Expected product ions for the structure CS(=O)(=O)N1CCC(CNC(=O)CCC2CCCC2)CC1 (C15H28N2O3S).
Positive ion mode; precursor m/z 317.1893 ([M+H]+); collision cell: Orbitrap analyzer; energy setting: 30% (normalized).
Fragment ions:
55.0540 <3>[C4H7+] 79.0539 <19>[C6H7+] 81.0695 <2>[C6H9+] 97.1008 <4>[C7H13+] 105.0695 <4>[C8H9+] 107.0852 <44>[C8H11+] 125.0957 <12>[C8H13O+] 176.0738 <100>[C7H14NO2S+] 193.1004 <92>[C7H17N2O2S+] 207.0951 <3> 317.1892 <10>[C15H29N2O3S+]
